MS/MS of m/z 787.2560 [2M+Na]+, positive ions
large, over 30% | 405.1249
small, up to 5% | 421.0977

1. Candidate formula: C21H22N2O3S
2. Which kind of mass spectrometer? Bruker timsTOF Pro 2
3. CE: 20 eV
4. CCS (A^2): 261.4
